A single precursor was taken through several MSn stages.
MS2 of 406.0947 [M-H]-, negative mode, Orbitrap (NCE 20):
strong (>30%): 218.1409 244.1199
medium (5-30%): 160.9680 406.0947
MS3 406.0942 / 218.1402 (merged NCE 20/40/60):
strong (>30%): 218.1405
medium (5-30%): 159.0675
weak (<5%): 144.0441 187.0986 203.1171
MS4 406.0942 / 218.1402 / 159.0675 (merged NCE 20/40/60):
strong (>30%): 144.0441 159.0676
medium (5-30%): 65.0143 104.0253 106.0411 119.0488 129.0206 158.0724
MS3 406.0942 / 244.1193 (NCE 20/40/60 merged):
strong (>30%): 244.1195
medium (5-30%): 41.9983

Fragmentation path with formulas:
C17H18Cl2N7O-, minus C6H2Cl2N2O gives C11H16N5-, minus C3H9N gives C8H7N4-
C17H18Cl2N7O-, minus C5H4Cl2N2 gives C12H14N5O-
{"formula": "C17H19Cl2N7O", "class": "Pyrazolopyridines", "smiles": "CC(C)c1cc(NNC(=O)Nc2cc(Cl)nc(Cl)c2)nc2c1c(C)nn2C"}
